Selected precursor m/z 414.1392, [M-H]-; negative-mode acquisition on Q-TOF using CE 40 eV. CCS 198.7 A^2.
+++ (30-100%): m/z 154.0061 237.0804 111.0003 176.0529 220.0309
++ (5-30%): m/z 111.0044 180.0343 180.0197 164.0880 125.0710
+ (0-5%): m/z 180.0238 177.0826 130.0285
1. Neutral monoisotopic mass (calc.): 415.1463
2. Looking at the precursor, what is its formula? C22H22ClFN3O2-
3. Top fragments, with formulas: 237.0804 C12H14ClN2O-, 176.0529 C10H7FNO-, 125.0710 C6H9N2O-
4. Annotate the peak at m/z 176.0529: C10H7FNO-
5. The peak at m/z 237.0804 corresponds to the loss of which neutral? C10H8FNO
6. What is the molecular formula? C22H23ClFN3O2
7. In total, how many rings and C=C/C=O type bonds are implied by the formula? 12
8. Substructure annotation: amide, urea, benzene ring, aryl fluoride, aryl chloride
9. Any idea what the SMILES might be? O=C(NC1CC1c1cccc(F)c1)N1CCCN(C(=O)c2ccc(Cl)cc2)CC1
